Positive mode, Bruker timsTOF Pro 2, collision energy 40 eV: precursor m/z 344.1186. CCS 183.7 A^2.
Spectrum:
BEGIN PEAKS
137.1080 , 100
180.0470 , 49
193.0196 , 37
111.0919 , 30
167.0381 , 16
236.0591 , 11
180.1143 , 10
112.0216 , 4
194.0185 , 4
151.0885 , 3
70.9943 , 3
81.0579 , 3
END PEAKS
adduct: [M+H]+
formula: C16H17N5O2S
groups: amide, benzene ring, thiazole
name: 4-methyl-N-[2-(3-methylphenoxy)ethyl]-2-(4H-1,2,4-triazol-3-yl)-1,3-thiazole-5-carboxamide
smiles: Cc1cccc(OCCNC(=O)c2sc(-c3nnc[nH]3)nc2C)c1
